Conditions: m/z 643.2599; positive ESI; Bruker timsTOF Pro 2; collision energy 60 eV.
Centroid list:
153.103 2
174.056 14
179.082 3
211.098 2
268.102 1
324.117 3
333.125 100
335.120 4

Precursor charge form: [2M+Na]+
What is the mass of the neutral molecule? 310.1351
Formula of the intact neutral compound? C15H22N2O3S
Formula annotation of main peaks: 333.125 C15H22N2NaO3S+
What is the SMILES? CN(CC(=O)N1CCCCCc2ccccc21)S(C)(=O)=O
